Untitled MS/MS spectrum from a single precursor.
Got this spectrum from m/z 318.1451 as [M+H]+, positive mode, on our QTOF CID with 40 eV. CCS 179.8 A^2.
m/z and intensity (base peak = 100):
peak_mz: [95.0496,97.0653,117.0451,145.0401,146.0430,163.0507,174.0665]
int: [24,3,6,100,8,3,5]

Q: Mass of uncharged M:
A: 317.1376
Q: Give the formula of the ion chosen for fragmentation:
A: C16H20N3O4+
Q: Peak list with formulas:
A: 174.0665 C9H8N3O+, 145.0401 C8H5N2O+, 117.0451 C7H5N2+, 95.0496 C6H7O+
Q: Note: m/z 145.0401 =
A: C8H5N2O+
Q: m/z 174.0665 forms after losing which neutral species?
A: C7H12O3
Q: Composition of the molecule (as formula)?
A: C16H19N3O4
Q: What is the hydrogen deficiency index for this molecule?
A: 9
Q: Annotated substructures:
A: carboxylic acid, amide, pyridine, imidazole
Q: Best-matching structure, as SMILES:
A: c1(C(=O)NCC(C(=O)O)C2CCOCC2)cn2ccccc2n1
